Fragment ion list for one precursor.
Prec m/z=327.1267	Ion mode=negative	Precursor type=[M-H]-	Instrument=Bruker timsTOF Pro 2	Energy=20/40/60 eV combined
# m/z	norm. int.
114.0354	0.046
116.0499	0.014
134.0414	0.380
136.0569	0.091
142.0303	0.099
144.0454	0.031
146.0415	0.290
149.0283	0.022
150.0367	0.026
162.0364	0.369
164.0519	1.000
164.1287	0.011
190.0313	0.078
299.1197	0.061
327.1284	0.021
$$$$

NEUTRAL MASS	328.1336
FORMULA	C17H17FN4O2
GROUPS	amide, lactam, benzene ring, aryl fluoride, alkyne
SMILES	C#CCCC1(CCNC(=O)CC2C(=O)Nc3c(F)cccc32)N=N1
